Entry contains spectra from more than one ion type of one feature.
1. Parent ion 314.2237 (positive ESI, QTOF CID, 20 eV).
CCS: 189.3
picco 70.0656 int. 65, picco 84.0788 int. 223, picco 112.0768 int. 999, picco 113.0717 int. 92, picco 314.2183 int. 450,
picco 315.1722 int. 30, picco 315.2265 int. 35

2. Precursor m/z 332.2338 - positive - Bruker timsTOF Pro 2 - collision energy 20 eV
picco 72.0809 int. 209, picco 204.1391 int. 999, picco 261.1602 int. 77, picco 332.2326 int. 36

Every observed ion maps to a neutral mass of 331.2270 from 314.2237 as [M+H-H2O]+; 331.2265 from 332.2338 as [M+H]+.
1. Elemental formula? C19H29N3O2
2. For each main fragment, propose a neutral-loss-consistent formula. from the [M+H-H2O]+ precursor, 113.0717 C5H9N2O+; 112.0768 C6H10NO+; 70.0656 C4H8N+
3. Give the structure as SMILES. N(c1cccc(C(=O)NCC(=O)N2CCCC2)c1C)C(C)C(C)C
4. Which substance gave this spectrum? 2-methyl-3-[(3-methylbutan-2-yl)amino]-N-[2-oxo-2-(pyrrolidin-1-yl)ethyl]benzamide
